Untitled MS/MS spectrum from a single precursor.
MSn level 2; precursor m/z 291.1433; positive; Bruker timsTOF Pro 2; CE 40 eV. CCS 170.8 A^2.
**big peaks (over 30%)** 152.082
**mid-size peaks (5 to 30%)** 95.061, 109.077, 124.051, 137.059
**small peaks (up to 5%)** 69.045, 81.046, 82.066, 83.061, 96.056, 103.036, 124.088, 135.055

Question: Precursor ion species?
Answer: [M+H]+
Question: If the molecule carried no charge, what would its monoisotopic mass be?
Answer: 290.1354
Question: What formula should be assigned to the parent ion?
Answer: C12H18F3N4O+
Question: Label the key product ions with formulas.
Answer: 152.082 C7H10N3O+; 135.055 C7H7N2O+; 124.051 C5H6N3O+; 109.077 C6H9N2+
Question: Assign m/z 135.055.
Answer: C7H7N2O+
Question: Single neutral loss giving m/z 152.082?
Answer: C5H8F3N
Question: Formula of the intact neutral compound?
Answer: C12H17F3N4O
Question: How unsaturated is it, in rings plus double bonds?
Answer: 5
Question: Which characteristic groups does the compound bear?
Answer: urea, pyrazole, trifluoromethyl
Question: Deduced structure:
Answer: CCc1nn(C)cc1NC(=O)NCC1CC1C(F)(F)F
Question: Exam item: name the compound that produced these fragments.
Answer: rac-1-(3-ethyl-1-methyl-1H-pyrazol-4-yl)-3-{[(1R,2R)-2-(trifluoromethyl)cyclopropyl]methyl}urea
